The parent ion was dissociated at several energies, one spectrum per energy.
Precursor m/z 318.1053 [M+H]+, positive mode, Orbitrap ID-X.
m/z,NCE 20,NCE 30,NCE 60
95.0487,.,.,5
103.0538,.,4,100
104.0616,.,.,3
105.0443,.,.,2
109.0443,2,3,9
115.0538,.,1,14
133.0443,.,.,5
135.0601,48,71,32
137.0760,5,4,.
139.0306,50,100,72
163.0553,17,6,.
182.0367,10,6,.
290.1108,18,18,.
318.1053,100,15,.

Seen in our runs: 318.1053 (C18H18ClFNO+) tops the low-energy scan, 103.0538 (C8H7+) tops the high-energy scan.
{"fragments": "290.1108 C17H18ClFN+; 182.0367 C9H9ClNO+; 163.0553 C10H8FO+; 139.0306 C8H8Cl+; 135.0601 C9H8F+; 115.0538 C9H7+; 103.0538 C8H7+", "formula": "C18H17ClFNO", "smiles": "c1cc(C2(C(=O)NCCc3ccc(Cl)cc3)CC2)ccc1F"}
